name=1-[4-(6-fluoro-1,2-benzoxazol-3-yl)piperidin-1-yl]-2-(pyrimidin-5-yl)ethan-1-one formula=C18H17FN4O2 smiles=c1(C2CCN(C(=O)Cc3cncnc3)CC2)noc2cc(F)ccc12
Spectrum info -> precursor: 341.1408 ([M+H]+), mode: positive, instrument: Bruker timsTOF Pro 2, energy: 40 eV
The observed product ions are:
# above 30% of base peak
82.065 [C5H8N+] / 93.045 [C5H5N2+] / 94.066 / 95.073 / 121.040 [C6H5N2O+] / 178.067 [C10H9FNO+] / 219.093 [C12H12FN2O+] / 221.109 [C12H14FN2O+]
# 5-30%
84.082 [C5H10N+] / 93.057 / 94.053 / 95.061 [C5H7N2+] / 123.056 [C6H7N2O+] / 126.035 / 138.035 [C7H5FNO+] / 204.082 [C12H11FNO+]
CCS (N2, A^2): 179.6
